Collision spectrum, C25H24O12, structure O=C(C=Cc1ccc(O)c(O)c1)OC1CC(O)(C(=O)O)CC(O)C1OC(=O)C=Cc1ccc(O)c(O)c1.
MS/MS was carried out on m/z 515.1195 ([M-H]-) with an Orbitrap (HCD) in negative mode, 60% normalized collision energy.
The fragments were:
93.0344 (31, C6H5O-), 111.0449 (9, C6H7O2-), 135.0450 (100, C8H7O2-), 137.0244 (11, C7H5O3-), 155.0346 (6, C7H7O4-), 161.0243 (8, C9H5O3-), 173.0453 (86, C7H9O5-), 179.0348 (57, C9H7O4-), 191.0558 (55, C7H11O6-)
